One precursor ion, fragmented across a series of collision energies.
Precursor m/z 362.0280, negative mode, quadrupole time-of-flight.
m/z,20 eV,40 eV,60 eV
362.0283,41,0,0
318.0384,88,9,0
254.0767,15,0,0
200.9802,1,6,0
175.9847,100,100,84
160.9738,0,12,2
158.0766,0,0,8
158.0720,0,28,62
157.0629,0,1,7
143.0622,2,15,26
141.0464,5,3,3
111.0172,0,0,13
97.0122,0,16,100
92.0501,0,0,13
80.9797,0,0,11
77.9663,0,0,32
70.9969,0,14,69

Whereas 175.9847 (C5H6NO2S2-) is the most intense fragment under gentle conditions, 97.0122 (C5H5S-) prevails under harsh ones.
Ion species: [M-H]-. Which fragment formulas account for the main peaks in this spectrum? 318.0384 C14H12N3O2S2-; 175.9847 C5H6NO2S2-; 160.9738 C5H5O2S2-; 158.0720 C9H8N3-; 143.0622 C9H7N2-; 97.0122 C5H5S-; 80.9797 C4HS-; 77.9663 NO2S-. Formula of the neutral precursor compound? C15H13N3O4S2. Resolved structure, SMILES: Cc1cc(S(=O)(=O)Nc2ccn(-c3ccccc3)n2)sc1C(=O)O. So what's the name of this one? 3-methyl-5-[(1-phenyl-1H-pyrazol-3-yl)sulfamoyl]thiophene-2-carboxylic acid.
